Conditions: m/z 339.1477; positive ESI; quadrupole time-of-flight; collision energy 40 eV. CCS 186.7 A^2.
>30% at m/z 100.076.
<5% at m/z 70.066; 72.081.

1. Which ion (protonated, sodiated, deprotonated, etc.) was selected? [M+H]+
2. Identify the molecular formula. C17H23ClN2O3
3. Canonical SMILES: O=C(CN1CCOCC1)N1CC(CO)C(c2ccc(Cl)cc2)C1
